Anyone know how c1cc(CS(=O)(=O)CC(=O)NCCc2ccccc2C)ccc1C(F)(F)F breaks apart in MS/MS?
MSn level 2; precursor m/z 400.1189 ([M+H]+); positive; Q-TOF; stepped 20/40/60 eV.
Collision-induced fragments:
91.0546/0.103 [C7H7+], 109.0453/0.176 [C7H6F+], 117.0702/0.101 [C9H9+], 119.0859/0.708 [C9H11+], 135.0608/0.058, 159.0422/1.000 [C8H6F3+], 162.0916/0.039 [C10H12NO+], 261.0891/0.031, 276.1121/0.033, 277.1202/0.149, 289.0227/0.037, 296.1454/0.037, 316.1512/0.051, 320.1261/0.036, 336.1577/0.039, 400.1191/0.270 [C19H21F3NO3S+].
CCS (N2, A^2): 193.4
